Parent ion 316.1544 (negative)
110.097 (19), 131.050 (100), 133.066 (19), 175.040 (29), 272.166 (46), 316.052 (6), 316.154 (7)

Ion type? [M-H]-. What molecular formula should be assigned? C18H23NO4. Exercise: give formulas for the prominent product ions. 272.166 C17H22NO2-, 175.040 C10H7O3-, 133.066 C9H9O-, 131.050 C9H7O-, 110.097 C7H12N-. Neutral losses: CO2 (carbon dioxide) to 272.166. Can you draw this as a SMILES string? O=C(O)C(CC(=O)N1CCC2(CCOCC2)C1)c1ccccc1. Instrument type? Orbitrap ID-X. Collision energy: NCE 20/30/60 merged.
